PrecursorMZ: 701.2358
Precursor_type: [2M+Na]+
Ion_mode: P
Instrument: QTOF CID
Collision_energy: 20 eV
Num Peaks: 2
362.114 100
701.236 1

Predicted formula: C15H18FN3O5
